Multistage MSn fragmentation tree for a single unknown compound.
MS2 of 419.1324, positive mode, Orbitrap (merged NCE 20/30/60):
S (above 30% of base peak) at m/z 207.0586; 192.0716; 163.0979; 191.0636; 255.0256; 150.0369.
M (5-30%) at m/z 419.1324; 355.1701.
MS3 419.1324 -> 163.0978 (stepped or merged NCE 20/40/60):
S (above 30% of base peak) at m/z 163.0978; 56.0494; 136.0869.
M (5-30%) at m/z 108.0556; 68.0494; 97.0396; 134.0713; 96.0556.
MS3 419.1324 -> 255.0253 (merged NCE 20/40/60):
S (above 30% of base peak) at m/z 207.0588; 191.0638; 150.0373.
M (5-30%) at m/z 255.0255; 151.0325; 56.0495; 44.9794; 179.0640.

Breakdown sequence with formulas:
C18H23N6O2S2+ -(C10H12N2O2S2)-> C8H11N4+
C18H23N6O2S2+ -(C8H12N4)-> C10H11N2O2S2+
adduct	[M+H]+
formula	C18H22N6O2S2
class	Diazinanes / Piperazines
smiles	Cc1csc(-c2cc(S(=O)(=O)N3CCN(c4ncccn4)CC3)c(C)n2C)n1
